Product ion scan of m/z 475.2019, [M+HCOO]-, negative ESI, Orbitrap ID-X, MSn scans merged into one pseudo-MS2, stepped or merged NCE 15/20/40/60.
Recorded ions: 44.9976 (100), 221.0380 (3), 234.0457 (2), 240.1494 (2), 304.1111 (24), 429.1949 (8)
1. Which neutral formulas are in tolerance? C22H30N4O3S (-0.4 ppm), C13H30N6O10 (+3.2 ppm), C19H36F2O4S2 (+3.2 ppm), C16H35ClN4O5S (+4.7 ppm); 64 CHNOPSFCl formulas within 5 ppm
2. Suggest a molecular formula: C22H30N4O3S
3. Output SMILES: CC1=C(c2ccccc2)S(=O)(=O)N=C1N1CCCN(C(=O)NC2CCCCC2)CC1
4. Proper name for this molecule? N-CYCLOHEXYL-4-(4-METHYL-1,1-DIOXIDO-5-PHENYL-3-ISOTHIAZOLYL)-1,4-DIAZEPANE-1-CARBOXAMIDE
